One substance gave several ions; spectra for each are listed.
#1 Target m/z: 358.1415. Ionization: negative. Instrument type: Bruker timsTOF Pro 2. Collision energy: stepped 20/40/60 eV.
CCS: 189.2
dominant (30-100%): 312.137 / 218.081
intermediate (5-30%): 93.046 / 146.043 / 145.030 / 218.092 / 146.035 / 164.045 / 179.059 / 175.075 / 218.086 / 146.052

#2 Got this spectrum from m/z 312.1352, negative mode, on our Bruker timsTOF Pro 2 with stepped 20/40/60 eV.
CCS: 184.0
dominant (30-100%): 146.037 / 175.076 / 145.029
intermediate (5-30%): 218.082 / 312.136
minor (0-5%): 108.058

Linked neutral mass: 313.1433 from 358.1415 as [M+HCOO]-, 313.1425 from 312.1352 as [M-H]-
{"formula": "C17H19N3O3", "fragments": "from the [M-H]- precursor, 218.082 C12H12NO3-, 175.076 C11H11O2-, 146.037 C7H4N3O-, 145.029 C9H5O2-", "smiles": "CCOc1ccc2c(c1)C=C(C(=O)NC(C)c1cn[nH]c1)CO2"}
